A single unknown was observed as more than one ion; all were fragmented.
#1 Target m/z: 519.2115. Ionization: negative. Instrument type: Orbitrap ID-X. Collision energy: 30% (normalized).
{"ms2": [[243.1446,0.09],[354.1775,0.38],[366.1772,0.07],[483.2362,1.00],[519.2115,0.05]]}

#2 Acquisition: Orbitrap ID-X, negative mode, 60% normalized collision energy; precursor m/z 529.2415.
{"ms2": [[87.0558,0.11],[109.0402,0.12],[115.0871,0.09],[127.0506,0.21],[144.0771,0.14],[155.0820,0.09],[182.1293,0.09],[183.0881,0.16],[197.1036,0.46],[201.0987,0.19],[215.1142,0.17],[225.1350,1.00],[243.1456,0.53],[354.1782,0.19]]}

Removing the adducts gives 484.2421 from 519.2115 as [M+Cl]-; 484.2433 from 529.2415 as [M+HCOO]-.
{"formula": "C24H32N6O5", "fragments": "from the [M+Cl]- precursor, 483.2362 C24H31N6O5-; 366.1772 C16H24N5O5-; 354.1775 C15H24N5O5-", "class": "Organic acids and derivatives / Carboxylic acids and derivatives", "smiles": "CC1NC(=O)C(Cc2c[nH]c3ccccc23)NC(=O)C(C)NC(=O)C(C(C)C)NC(=O)CNC1=O", "name": "Segetalin b", "main_family": "Caryophyllaceae"}
